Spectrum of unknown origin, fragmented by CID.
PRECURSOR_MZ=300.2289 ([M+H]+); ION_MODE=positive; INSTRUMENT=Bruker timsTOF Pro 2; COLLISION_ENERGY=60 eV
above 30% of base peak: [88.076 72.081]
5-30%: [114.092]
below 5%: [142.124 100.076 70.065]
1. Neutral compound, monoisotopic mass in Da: 299.2209
2. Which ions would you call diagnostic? 100.076 = methylene-morpholinium, 72.081 = valine immonium
3. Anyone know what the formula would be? C15H29N3O3
4. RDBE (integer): 3
5. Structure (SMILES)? CC(=O)NC(C(=O)NCC(C)(C)N1CCOCC1)C(C)C
